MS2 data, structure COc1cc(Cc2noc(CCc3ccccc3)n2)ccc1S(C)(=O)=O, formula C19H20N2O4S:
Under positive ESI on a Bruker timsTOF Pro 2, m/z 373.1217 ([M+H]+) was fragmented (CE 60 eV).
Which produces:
tall [>30%]: 119.061 / 133.077 / 137.061 / 147.056 | medium [5-30%]: 79.055 / 91.055 / 92.050 / 94.042 / 103.055 / 105.071 / 106.066 / 107.050 / 122.037 / 132.069 / 161.072 / 162.080
CCS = 179.8
